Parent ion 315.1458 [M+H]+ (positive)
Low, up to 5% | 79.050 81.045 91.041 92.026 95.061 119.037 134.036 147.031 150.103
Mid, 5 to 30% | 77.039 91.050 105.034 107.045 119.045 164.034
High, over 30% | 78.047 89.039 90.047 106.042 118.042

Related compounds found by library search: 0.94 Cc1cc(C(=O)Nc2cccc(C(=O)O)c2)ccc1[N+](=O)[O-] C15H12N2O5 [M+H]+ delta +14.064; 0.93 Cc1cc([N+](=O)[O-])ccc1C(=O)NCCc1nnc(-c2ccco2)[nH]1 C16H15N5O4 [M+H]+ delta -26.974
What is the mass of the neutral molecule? 314.1379
What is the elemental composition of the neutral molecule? C16H18N4O3
Composition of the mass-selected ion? C16H19N4O3+
What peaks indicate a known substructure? 105.034 = benzoyl, 77.039 = phenyl
Structure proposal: Cc1cc(C(=O)N2CCCC(c3ccn[nH]3)C2)ccc1[N+](=O)[O-]
Which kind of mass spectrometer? Bruker timsTOF Pro 2
Collision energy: 60 eV
CCS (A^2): 177.5
